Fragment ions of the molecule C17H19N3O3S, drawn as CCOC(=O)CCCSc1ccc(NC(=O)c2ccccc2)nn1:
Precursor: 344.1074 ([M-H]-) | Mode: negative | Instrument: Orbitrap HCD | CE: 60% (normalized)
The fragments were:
HIGH, >30%: 230.0397 95.9913 203.0288 145.0409 152.0175 57.9755 41.9983 198.0669 95.0248 200.0173 120.0455 108.9867. MID, 5-30%: 65.0142.
